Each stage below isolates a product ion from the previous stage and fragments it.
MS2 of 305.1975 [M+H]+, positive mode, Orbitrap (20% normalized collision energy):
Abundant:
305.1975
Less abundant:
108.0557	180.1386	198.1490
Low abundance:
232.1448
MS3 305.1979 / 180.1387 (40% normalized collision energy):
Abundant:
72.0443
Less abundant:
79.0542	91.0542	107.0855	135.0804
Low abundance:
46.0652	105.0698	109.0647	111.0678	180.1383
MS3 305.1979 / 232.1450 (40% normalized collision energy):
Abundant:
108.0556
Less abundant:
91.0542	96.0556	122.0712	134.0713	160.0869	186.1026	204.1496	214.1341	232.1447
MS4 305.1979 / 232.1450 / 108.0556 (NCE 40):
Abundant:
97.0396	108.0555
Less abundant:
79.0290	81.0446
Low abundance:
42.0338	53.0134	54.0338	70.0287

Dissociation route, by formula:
C16H25N4O2+, minus C5H7N3O gives C11H18NO+
C16H25N4O2+, minus C3H7NO gives C13H18N3O+, minus C8H12O gives C5H6N3+
Formula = C16H24N4O2
Smiles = CN(C)C(=O)C1CCC(C2CCN(c3ncccn3)CC2)O1
